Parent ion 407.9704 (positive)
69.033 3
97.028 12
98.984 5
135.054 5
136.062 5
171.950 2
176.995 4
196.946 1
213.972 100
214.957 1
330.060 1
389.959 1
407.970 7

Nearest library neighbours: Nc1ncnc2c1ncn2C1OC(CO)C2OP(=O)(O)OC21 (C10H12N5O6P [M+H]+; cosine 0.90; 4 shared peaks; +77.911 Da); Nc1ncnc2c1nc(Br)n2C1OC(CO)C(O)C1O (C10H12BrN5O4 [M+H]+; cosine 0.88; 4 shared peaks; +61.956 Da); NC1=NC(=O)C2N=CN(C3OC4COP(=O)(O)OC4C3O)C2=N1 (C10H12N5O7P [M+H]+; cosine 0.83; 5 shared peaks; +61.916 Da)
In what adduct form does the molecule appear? [M+H]+
Deduce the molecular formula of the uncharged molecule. C10H11BrN5O6P
Any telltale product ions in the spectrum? 136.062 = protonated adenine
Predicted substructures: alcohol; phosphate; imidazole; pyrimidine; aryl bromide
What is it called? 8-Br-cAMP
Output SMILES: Nc1ncnc2c1nc(Br)n2C1OC2COP(=O)(O)OC2C1O
Instrument: Orbitrap ID-X
Collision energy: merged NCE 20/30/60
